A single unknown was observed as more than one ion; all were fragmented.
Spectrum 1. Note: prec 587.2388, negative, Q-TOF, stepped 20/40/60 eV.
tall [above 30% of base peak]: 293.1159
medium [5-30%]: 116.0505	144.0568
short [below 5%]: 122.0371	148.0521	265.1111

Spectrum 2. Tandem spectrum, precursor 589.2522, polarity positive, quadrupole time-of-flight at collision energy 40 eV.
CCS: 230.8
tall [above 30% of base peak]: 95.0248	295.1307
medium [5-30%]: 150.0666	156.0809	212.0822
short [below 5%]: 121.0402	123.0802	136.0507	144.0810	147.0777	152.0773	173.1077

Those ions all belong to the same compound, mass 294.1230 from 587.2388 as [2M-H]-, 294.1225 from 589.2522 as [2M+H]+.
From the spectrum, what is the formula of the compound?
C15H14N6O
Main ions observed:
from the [2M+H]+ precursor, 295.1307 C15H15N6O+; 212.0822 C12H10N3O+; 150.0666 C7H8N3O+; 95.0248 C4H3N2O+
Best-matching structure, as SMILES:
c1ccccc1-c1cn(C2CN(C(=O)c3cc[nH]n3)C2)nn1
